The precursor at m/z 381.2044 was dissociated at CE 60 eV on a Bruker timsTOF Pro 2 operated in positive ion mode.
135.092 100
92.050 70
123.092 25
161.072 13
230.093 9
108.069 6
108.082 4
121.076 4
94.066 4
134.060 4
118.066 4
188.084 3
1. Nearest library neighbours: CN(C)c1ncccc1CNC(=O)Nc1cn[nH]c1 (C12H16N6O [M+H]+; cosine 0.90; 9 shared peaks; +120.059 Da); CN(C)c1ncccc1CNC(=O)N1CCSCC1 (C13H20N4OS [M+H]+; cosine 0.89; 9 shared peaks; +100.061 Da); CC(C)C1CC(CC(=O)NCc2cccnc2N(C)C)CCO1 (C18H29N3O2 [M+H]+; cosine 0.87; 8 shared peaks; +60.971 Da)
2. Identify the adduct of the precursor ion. [M+H]+
3. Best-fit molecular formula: C20H24N6O2
4. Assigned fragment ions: 135.092 C8H11N2+, 123.092 C7H11N2+, 92.050 C6H6N+
5. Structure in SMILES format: c1(N2CCN(C(=O)NCc3cccnc3N(C)C)CC2)nc2ccccc2o1
